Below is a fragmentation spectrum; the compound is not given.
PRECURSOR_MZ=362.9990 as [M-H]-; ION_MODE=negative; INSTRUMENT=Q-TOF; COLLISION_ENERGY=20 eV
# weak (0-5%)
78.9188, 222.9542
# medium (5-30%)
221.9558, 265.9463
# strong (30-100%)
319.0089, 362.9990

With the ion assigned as [M-H]-, the free molecule has mass 362.9990 + 1.0073 = 364.0063.
Allowing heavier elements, C15H13BrN2O4 fits at +1.1 ppm (RDBE 10).
Explained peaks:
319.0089 C14H12BrN2O2-, loss of carbon dioxide (CO2)
221.9558 C9H5BrNO-, loss of C6H7NO3
Structural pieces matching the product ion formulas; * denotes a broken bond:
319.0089 *CN(C(=O)c1cc(=O)c2cc(Br)ccc2[nH]1)C1CC1
221.9558 *c1cc(=O)c2cc(Br)ccc2[nH]1
Pretty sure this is O=C(O)CN(C(=O)c1cc(=O)c2cc(Br)ccc2[nH]1)C1CC1 - formula checks out as C15H13BrN2O4.
